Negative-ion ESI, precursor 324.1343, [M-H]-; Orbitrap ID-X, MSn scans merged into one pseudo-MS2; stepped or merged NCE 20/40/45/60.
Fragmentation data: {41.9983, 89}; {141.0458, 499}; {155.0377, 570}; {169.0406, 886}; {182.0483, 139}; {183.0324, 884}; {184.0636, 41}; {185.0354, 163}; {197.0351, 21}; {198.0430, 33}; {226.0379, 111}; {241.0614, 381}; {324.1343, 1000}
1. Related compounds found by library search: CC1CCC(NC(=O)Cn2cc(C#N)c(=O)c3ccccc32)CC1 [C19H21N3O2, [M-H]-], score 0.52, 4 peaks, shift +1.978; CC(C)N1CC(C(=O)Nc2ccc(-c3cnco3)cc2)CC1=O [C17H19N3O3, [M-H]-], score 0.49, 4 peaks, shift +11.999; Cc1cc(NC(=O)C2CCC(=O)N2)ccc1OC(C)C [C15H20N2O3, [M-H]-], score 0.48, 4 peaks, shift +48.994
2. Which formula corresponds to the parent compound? C18H19N3O3
3. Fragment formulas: 183.0324 C11H5NO2-, 169.0406 C10H5N2O-, 155.0377 C10H5NO-
4. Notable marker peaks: 41.9983 = cyanate
5. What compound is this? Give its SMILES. COc1ccc2nccc(C(=O)Nc3cc(C(C)(C)C)no3)c2c1
6. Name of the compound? N-(3-tert-butyl-1,2-oxazol-5-yl)-6-methoxyquinoline-4-carboxamide
